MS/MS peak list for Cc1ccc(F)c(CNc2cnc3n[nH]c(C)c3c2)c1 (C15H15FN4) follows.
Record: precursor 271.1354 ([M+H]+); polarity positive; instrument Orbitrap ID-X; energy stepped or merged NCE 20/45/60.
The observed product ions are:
BEGIN PEAKS
- 95.0493=6
- 103.0543=12 "C8H7+"
- 107.0479=6
- 120.0559=7 "C6H6N3+"
- 121.0636=25
- 123.0602=60 "C8H8F+"
- 148.0742=57 "C7H8N4+"
- 271.1353=100 "C15H16FN4+"
END PEAKS
